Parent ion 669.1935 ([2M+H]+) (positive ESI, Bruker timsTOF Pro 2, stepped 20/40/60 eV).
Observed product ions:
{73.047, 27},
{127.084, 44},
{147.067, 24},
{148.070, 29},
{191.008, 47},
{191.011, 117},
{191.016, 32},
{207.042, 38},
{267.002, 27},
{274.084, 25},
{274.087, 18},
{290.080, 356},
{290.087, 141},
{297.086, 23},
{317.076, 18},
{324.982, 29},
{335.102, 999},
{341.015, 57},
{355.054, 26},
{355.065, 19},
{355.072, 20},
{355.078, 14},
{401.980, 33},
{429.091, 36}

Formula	C14H14F4N2O3
Smiles	c1(C(F)(F)F)cc(F)cc(C(=O)N2CCCC(O)(C(N)=O)C2)c1
